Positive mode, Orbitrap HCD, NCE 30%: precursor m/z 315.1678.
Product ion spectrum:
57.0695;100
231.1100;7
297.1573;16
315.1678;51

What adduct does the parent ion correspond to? [M+H]+. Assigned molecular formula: C16H21F3N2O. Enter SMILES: CC(C)(C)C(=O)Nc1cc(C(F)(F)F)ccc1N1CCCC1.
